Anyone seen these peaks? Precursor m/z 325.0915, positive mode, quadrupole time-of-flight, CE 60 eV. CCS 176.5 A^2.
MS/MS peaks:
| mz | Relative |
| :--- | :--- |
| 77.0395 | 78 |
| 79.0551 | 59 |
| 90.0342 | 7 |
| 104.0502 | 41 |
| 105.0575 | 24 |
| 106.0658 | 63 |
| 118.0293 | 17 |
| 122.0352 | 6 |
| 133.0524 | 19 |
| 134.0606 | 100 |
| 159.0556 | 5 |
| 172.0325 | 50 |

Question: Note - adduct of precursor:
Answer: [M+H]+
Question: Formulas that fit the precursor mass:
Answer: C14H11F3N4O2 (+2.5 ppm), C9H18ClN6O3P (-7.5 ppm), C11H15F3N4O2S (-7.9 ppm); 77 CHNOPSFCl formulas within 10 ppm
Question: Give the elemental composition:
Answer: C14H11F3N4O2
Question: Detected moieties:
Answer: amide, pyridine, furan, pyrazole, trifluoromethyl
Question: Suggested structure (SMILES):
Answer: Cc1ccc2oc(C(=O)Nc3[nH]nc(C(F)(F)F)c3C)cc2n1
